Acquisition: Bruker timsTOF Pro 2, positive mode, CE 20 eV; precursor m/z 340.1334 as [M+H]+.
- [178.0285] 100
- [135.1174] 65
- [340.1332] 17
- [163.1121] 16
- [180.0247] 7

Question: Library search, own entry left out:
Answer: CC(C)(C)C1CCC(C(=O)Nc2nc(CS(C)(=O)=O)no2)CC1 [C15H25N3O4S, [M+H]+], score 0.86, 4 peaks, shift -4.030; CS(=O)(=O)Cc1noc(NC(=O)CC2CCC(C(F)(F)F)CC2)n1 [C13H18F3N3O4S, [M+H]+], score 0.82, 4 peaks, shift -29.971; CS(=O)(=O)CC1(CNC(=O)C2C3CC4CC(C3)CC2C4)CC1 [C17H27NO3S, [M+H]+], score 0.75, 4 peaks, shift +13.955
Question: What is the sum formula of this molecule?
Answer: C15H21N3O4S
Question: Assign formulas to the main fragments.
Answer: 163.1121 C11H15O+, 135.1174 C10H15+
Question: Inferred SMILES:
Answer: C(c1noc(NC(=O)C2C3CC4CC(C3)CC2C4)n1)S(C)(=O)=O
